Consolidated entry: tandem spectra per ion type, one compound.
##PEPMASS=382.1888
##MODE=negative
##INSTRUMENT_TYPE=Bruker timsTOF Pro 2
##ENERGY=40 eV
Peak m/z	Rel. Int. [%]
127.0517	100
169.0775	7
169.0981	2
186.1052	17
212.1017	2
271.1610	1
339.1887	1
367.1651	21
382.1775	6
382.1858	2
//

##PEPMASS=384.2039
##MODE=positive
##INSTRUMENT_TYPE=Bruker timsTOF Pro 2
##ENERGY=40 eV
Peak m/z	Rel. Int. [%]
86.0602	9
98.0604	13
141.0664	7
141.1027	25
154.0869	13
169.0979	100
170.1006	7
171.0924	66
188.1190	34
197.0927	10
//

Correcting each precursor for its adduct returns 383.1961 from 382.1888 as [M-H]-; 383.1966 from 384.2039 as [M+H]+.
Q: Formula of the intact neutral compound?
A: C20H25N5O3
Q: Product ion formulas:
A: from the [M+H]+ precursor, 188.1190 C11H14N3+; 171.0924 C11H11N2+; 169.0979 C8H13N2O2+; 154.0869 C8H12NO2+; 141.1027 C7H13N2O+
Q: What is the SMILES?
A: CC1(C)NC(=O)N(CCCC(=O)NCCc2cnn(-c3ccccc3)c2)C1=O
